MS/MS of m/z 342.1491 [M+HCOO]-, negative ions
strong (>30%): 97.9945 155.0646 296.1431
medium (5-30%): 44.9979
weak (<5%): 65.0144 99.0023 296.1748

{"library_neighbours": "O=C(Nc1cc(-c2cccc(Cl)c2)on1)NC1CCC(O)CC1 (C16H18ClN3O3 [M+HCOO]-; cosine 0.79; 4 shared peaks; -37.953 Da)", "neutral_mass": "297.1511", "candidate_formulas": "C14H23N3O2S (-0.7 ppm), C9H24ClN7S (+2.2 ppm), C22H19N (-2.9 ppm), C11H24FN3O3S (-4.5 ppm); 10 CHNOPSFCl formulas within 5 ppm", "formula": "C14H23N3O2S", "fragments": "296.1431 C14H22N3O2S-; 155.0646 C7H11N2S-; 99.0023 C3H3N2S-; 97.9945 C3H2N2S-", "groups": "alcohol, urea, thiazole", "smiles": "s1c(C(C)(C)C)cnc1NC(=O)NC1CC(O)C1(C)C", "name": "1-(5-tert-butyl-1,3-thiazol-2-yl)-3-(3-hydroxy-2,2-dimethylcyclobutyl)urea", "instrument": "Orbitrap ID-X", "collision_energy": "stepped or merged NCE 15/20/60"}
